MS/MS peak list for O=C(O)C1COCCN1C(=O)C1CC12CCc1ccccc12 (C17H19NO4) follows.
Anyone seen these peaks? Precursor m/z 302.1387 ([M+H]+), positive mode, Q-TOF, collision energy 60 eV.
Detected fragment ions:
strong (>30%): 128.0627 152.0626
medium (5-30%): 115.0550 127.0551 141.0704 153.0702
weak (<5%): 91.0552 143.0859 151.0549
Collision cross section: 242.4
